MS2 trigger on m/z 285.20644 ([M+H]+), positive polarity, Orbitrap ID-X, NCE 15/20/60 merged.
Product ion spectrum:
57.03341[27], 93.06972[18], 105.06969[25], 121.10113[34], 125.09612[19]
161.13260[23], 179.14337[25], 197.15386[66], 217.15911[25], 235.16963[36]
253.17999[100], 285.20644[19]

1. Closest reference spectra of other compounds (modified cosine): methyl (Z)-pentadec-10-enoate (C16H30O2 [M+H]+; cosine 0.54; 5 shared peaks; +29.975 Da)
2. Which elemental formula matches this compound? C16H28O4
3. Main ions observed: 253.17999 C15H25O3+; 235.16963 C15H23O2+; 197.15386 C12H21O2+
4. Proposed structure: CCCCCCC1OC23OC1CCC2CCC(O)C3O
